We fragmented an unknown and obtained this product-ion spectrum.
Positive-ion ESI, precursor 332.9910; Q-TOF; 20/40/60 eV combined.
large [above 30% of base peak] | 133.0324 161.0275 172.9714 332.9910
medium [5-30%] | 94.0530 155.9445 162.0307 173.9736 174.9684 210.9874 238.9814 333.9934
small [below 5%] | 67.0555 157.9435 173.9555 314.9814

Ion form [M+H]+; neutral M computed as 332.9910 - 1.0073 = 331.9837.
The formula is C11H13BrN2O3S (+2.1 ppm, RDBE 6).
Proposed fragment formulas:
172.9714 C5H6BrN2+, loss of C6H8O3S
161.0275 C6H9O3S+, loss of C5H5BrN2
155.9445 C5H3BrN+, loss of C6H11NO3S
133.0324 C5H9O2S+, loss of C6H5BrN2O
94.0530 C5H6N2+, loss of C6H8BrO3S
Observed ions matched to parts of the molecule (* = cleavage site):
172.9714 *Nc1ccc(Br)cn1
161.0275 *C(=O)CC1CCS(=O)(=O)C1
155.9445 *c1ccc(Br)cn1
133.0324 *CC1CCS(=O)(=O)C1
Result: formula C11H13BrN2O3S, SMILES c1(NC(=O)CC2CCS(=O)(=O)C2)ccc(Br)cn1
